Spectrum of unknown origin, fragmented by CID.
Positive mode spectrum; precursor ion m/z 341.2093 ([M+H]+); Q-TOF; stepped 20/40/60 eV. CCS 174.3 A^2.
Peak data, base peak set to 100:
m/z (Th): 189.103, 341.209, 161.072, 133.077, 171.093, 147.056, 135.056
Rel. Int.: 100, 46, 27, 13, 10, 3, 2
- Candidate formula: C18H24N6O
- Degrees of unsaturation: 10
- Enter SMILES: O=C(c1cccnc1N1CCCCC1)N1CCCC(n2ccnn2)C1
